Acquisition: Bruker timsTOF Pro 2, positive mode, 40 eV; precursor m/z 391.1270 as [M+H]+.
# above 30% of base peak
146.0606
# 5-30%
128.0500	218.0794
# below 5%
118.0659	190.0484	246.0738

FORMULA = C20H17F3N2O3
SMILES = O=C1CC(C(=O)N2CCCc3cc(OC(F)(F)F)ccc32)c2ccccc2N1
